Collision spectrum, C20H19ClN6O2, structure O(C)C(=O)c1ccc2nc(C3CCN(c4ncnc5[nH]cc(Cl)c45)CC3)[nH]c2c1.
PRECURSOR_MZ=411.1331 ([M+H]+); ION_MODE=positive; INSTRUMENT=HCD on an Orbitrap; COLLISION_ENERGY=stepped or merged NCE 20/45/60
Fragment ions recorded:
ABUNDANT, > 30 % at m/z 181.0277 [C7H6ClN4+],183.0920 [C12H11N2+],243.1131 [C14H15N2O2+],411.1335 [C20H20ClN6O2+].
LESS ABUNDANT, 5–30 % at m/z 170.0841 [C11H10N2+],215.0819 [C12H11N2O2+],217.0975 [C12H13N2O2+],233.0593 [C11H10ClN4+].
